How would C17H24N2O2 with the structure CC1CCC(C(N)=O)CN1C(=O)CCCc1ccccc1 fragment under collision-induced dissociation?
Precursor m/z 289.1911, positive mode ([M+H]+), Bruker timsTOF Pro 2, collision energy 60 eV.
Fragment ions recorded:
65.039	3	C5H5+
69.070	2	C5H9+
70.065	3	C4H8N+
77.038	2	C6H5+
79.055	5	C6H7+
81.070	6	C6H9+
91.055	100	C7H7+
98.097	31	C6H12N+
105.071	5	C8H9+
114.092	7	C6H12NO+
115.054	2
117.070	5	C9H9+
126.091	7	C7H12NO+
127.054	10	C10H7+
128.062	25	C10H8+
129.070	22	C10H9+
